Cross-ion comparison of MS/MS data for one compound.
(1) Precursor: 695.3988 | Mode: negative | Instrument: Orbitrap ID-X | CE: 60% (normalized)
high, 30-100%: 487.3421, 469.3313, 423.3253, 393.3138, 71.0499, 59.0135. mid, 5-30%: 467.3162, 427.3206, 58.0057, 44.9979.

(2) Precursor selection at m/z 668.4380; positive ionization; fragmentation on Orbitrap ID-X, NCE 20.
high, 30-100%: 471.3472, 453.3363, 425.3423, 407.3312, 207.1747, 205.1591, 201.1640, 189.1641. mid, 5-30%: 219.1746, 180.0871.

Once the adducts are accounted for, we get 650.4006 from 695.3988 as [M+HCOO]-, 650.4042 from 668.4380 as [M+NH4]+.
Question: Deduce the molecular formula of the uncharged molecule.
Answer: C36H58O10
Question: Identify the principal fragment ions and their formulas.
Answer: from the [M+HCOO]- precursor, 487.3421 C30H47O5-; 469.3313 C30H45O4-; 423.3253 C29H43O2-; 393.3138 C28H41O-; 59.0135 C2H3O2-
Question: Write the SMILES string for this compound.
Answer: CC1CCC2(C(=O)OC3OC(CO)C(O)C(O)C3O)CCC3(C)C(=CCC4C5(C)CC(O)C(O)C(C)(C)C5CCC43C)C2C1(C)O
Question: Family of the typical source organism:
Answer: Rosaceae
